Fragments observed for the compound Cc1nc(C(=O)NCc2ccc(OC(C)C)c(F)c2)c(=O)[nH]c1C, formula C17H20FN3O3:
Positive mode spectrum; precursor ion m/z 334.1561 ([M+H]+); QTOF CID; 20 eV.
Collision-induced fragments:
m/z (Th)	abundance	Ion
125.041	100	C7H6FO+
167.087	11	C10H12FO+
168.079	9
334.157	4	C17H21FN3O3+
151.051	2
